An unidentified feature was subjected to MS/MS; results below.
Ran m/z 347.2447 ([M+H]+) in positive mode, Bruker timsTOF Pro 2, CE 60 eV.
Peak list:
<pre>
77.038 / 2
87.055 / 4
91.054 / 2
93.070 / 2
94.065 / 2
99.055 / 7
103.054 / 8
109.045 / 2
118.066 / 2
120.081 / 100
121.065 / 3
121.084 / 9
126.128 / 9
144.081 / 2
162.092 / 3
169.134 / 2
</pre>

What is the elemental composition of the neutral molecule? C19H30N4O2
Chemical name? N-{4-[2-({[2-(2-methylpiperidin-1-yl)ethyl]carbamoyl}amino)ethyl]phenyl}acetamide
Which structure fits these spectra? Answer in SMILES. CC(=O)Nc1ccc(CCNC(=O)NCCN2CCCCC2C)cc1
